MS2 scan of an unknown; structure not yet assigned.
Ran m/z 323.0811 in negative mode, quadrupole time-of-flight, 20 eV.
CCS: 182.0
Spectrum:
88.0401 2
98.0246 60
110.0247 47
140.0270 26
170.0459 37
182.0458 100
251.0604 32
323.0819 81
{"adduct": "[M-H]-", "neutral_mass": "324.0877", "precursor_ion": "C15H16ClN2O4-", "fragments": "251.0604 C12H12ClN2O2-, 182.0458 C8H8NO4-, 170.0459 C7H8NO4-, 110.0247 C5H4NO2-, 98.0246 C4H4NO2-", "formula": "C15H17ClN2O4", "rdbe": "8", "groups": "carboxylic acid, amide, lactam, benzene ring, aryl chloride", "smiles": "Cc1ccc(Cl)cc1N1CC(C(=O)NCCC(=O)O)CC1=O"}
